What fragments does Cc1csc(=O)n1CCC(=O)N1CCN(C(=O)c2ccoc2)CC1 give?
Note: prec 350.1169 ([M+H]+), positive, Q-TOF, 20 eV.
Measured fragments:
Abundant (>30%): 170.0277 [C7H8NO2S+] | Less abundant (5-30%): 172.0244, 235.1081 [C12H15N2O3+], 350.1175 [C16H20N3O4S+]
CCS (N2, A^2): 173.4
